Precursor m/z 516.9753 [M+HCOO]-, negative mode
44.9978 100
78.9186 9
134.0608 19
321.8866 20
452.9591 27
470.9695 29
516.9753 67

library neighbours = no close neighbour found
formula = C21H18Br2N2O
fragments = 470.9695 C21H17Br2N2O-, 452.9591 C21H15Br2N2-, 321.8866 C12H6Br2N-
class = Benzenoids > Benzene and substituted derivatives > Biphenyls and derivatives
smiles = OC(CNc1ccccc1)Cn1c2ccc(Br)cc2c2cc(Br)ccc21
name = P7C3
instrument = Orbitrap ID-X
collision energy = 15% (normalized)
